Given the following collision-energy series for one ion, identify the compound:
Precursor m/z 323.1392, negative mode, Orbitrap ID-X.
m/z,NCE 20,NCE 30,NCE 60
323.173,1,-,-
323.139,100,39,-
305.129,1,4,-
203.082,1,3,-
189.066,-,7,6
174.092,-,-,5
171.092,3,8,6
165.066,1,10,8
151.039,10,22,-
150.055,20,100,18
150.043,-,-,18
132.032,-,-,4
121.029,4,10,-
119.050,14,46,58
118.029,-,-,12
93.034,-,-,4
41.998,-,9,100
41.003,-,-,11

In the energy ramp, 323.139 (C19H19N2O3-) starts as the base peak and 41.998 (CNO-) ends as it.
Adduct: [M-H]-
Fragments: 150.055 C8H8NO2-; 119.050 C8H7O-; 118.029 C7H4NO-; 41.998 CNO-; 41.003 C2HO-
Formula: C19H20N2O3
Name: 3-ethyl-1-(4-methoxybenzoyl)-5-phenyl-4,5-dihydro-1H-pyrazol-5-ol
Smiles: CCC1=NN(C(=O)c2ccc(OC)cc2)C(O)(c2ccccc2)C1
